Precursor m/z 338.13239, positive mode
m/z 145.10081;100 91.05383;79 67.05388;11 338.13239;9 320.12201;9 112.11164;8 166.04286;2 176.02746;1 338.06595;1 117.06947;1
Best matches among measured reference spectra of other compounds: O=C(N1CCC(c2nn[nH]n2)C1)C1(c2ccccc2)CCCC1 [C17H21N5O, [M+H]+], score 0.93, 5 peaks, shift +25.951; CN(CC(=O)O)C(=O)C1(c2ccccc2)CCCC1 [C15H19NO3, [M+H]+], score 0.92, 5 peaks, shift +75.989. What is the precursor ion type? [M+H]+. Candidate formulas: C19H19N3OS (+0.7 ppm), C10H23Cl2F2N5O (+1.0 ppm), C15H22ClF2NO3 (-1.5 ppm); 30 CHNOPSFCl formulas within 5 ppm. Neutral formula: C19H19N3OS. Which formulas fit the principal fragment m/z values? 320.12201 C19H18N3S+; 145.10081 C11H13+; 91.05383 C7H7+; 67.05388 C5H7+. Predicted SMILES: Cc1ccc2nsnc2c1NC(=O)C1(c2ccccc2)CCCC1. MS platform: Orbitrap ID-X. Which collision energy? stepped or merged NCE 20/30/60.
